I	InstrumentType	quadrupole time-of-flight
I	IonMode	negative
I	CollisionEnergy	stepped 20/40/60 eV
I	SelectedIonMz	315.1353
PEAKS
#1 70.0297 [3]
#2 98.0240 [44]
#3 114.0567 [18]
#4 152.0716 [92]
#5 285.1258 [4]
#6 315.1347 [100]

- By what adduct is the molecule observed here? [M-H]-
- Molecular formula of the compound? C17H20N2O4
- SMILES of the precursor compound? Cc1ccc(N2CC(C(=O)N3CCC(C(=O)O)C3)CC2=O)cc1
